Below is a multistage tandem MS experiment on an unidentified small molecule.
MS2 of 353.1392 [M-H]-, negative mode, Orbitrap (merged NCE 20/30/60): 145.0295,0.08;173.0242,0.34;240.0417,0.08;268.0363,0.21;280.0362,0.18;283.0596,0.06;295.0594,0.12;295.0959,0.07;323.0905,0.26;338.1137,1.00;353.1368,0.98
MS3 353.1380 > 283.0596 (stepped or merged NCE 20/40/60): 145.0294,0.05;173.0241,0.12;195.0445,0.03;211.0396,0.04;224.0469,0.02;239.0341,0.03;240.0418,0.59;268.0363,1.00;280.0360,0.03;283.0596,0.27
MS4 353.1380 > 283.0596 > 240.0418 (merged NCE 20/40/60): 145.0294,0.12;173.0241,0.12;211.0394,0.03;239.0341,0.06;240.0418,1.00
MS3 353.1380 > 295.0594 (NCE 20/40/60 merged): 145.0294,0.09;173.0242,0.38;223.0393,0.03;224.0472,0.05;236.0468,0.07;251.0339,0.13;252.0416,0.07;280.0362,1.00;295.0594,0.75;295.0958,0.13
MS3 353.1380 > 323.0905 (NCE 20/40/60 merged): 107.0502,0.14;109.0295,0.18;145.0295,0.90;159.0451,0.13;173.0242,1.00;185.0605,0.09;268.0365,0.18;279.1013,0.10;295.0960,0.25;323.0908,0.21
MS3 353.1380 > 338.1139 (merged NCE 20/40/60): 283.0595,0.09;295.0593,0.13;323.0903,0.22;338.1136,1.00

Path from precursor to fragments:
C21H21O5- -(C5H10)-> C16H11O5- -(C2H3O)-> C14H8O4-
C21H21O5- -(C4H10)-> C17H11O5-
C21H21O5- -(C2H6)-> C19H15O5-
C21H21O5- -(CH3)-> C20H18O5-
{"formula": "C21H22O5", "class": "Phenylpropanoids and polyketides > 2-arylbenzofuran flavonoids", "smiles": "COc1cc2oc(-c3ccc(O)cc3O)cc2c(OC)c1CC=C(C)C", "name": "Gancaonin I"}
